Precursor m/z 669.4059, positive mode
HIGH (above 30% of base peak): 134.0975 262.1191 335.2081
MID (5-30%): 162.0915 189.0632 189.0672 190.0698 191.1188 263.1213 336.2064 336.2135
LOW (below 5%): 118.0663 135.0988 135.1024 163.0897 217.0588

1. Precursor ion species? [2M+H]+
2. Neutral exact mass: 334.2005
3. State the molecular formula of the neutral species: C17H26N4O3
4. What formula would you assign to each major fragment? 335.2081 C17H27N4O3+; 262.1191 C13H16N3O3+; 189.0672 C10H9N2O2+; 162.0915 C10H12NO+; 134.0975 C9H12N+
5. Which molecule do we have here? N,N-dimethyl-2-[(2-{[(2-methylpropyl)carbamoyl]amino}-2-oxoethyl)amino]-2-phenylacetamide
6. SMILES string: CC(C)CNC(=O)NC(=O)CNC(C(=O)N(C)C)c1ccccc1
7. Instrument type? Bruker timsTOF Pro 2
8. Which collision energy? stepped 20/40/60 eV
